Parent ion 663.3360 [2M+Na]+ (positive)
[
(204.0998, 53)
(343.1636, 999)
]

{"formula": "C17H24N2O4", "fragments": "343.1636 C17H24N2NaO4+, 204.0998 C10H15NNaO2+", "smiles": "O=C(NC1CC2CCC1O2)N(Cc1ccco1)CC1CCCO1", "instrument": "Bruker timsTOF Pro 2", "collision_energy": "20/40/60 eV combined", "ccs": "253.3"}
